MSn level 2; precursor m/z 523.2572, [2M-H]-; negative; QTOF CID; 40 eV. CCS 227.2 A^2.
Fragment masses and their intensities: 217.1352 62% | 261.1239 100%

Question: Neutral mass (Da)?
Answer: 262.1317
Question: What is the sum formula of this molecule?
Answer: C14H18N2O3
Question: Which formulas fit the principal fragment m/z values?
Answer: 261.1239 C14H17N2O3-; 217.1352 C13H17N2O-
Question: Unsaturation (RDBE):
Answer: 7
Question: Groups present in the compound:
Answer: carboxylic acid; amide; pyridine; pyrrolidine
Question: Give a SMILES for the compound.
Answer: CCc1cccnc1C(=O)N1CC(C)C(C(=O)O)C1
